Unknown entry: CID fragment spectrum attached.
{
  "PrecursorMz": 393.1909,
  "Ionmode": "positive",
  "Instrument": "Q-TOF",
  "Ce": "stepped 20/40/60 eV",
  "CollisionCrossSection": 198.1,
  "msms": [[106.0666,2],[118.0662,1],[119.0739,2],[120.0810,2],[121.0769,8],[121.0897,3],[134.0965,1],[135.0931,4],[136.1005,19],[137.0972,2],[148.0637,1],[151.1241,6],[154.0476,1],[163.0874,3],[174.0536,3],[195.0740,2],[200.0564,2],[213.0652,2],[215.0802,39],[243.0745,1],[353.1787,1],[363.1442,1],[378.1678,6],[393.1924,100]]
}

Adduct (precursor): [M+H]+. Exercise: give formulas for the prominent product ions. 378.1678 C19H21F3N4O+, 215.0802 C10H10F3N2+, 163.0874 C9H11N2O+. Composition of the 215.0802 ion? C10H10F3N2+. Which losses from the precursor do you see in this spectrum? CH3 (a methyl radical) to 378.1678. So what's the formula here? C20H23F3N4O. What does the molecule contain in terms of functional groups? amide, aniline nitrogen, benzene ring, pyrimidine, trifluoromethyl. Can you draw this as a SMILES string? c12nc(C)nc(C(F)(F)F)c1CC(C(=O)Nc1cccc(N(C)C)c1C)CC2.
